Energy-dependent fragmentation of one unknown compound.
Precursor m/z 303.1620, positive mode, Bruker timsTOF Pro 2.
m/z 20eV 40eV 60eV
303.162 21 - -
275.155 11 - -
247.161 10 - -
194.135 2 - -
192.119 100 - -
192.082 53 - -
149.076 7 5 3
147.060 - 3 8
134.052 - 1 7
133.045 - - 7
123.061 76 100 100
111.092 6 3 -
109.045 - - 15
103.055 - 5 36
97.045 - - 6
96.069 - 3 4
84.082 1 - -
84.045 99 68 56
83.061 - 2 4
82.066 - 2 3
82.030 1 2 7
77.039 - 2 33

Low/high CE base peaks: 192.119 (C12H15FN+) / 123.061 (C8H8F+).
Name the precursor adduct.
[M+H]+
Which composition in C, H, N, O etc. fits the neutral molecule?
C16H19FN4O
Compound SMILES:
Cc1cc(F)ccc1C1CCN(C(=O)c2cn(C)nn2)CC1
